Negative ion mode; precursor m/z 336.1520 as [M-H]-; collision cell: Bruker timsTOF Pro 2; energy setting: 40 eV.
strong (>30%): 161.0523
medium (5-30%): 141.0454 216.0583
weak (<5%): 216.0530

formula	C20H20FN3O
smiles	CC(C)(C(=O)NCc1ccc(-n2ccnc2)c(F)c1)c1ccccc1
